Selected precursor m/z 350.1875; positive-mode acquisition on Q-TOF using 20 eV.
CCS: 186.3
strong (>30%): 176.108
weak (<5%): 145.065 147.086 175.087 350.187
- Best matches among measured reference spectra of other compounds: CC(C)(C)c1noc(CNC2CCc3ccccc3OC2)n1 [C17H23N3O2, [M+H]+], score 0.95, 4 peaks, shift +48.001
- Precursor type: [M+H]+
- Formulas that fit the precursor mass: C14H23N9S (+1.5 ppm), C13H25ClFN7O (+2.6 ppm), C21H23N3O2 (+3.4 ppm); 37 CHNOPSFCl formulas within 10 ppm
- What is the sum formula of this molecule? C21H23N3O2
- Top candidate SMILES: Cc1ccccc1Cc1noc(CNC2CCc3ccccc3OC2)n1
- Identified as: N-({3-[(2-methylphenyl)methyl]-1,2,4-oxadiazol-5-yl}methyl)-2,3,4,5-tetrahydro-1-benzoxepin-3-amine
